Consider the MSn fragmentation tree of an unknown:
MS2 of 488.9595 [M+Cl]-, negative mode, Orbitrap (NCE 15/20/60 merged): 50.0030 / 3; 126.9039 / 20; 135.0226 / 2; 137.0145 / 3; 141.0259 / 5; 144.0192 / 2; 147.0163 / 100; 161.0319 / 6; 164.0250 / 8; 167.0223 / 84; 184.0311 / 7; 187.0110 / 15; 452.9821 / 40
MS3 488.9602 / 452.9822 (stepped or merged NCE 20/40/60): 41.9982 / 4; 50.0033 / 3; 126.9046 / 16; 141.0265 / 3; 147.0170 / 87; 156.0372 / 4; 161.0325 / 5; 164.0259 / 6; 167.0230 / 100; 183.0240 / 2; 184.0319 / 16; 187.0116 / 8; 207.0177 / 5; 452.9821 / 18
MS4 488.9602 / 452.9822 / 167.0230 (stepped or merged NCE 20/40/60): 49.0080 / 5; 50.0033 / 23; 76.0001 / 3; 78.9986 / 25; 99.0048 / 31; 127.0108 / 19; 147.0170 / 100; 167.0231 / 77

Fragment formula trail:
C14H11ClF4IN4O-, minus ClH gives C14H10F4IN4O-, minus C9H7IN2O gives C5H3F4N2-
formula: C14H11F4IN4O
smiles: O=C(Cn1nc(C(F)F)cc1C(F)F)NN=Cc1cccc(I)c1
